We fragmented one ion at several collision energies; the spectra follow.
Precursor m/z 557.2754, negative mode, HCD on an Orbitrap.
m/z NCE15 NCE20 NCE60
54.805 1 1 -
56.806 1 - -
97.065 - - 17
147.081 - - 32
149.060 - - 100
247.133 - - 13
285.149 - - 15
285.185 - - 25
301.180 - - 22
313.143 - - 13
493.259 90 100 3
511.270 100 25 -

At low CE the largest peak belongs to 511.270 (C30H39O7-); by high CE, 149.060 (C9H9O2-) is largest.
Adduct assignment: [M+HCOO]-. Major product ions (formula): 511.270 C30H39O7-, 493.259 C30H37O6-, 313.143 C19H21O4-, 301.180 C19H25O3-, 285.185 C19H25O2-, 285.149 C18H21O3-, 247.133 C15H19O3-, 149.060 C9H9O2-. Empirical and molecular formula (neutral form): C30H40O7. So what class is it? Lipids and lipid-like molecules / Prenol lipids. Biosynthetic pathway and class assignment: Terpenoids / Triterpenoids. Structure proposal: CC(=CC(=O)CC(C)C(=O)O)C1CC(=O)C2(C)C3=C(C(=O)CC12C)C1(C)CCC(=O)C(C)(C)C1CC3O. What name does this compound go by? Ganoderenic Acid D. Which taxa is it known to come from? Ganoderma lucidum, Ganoderma applanatum, among others.
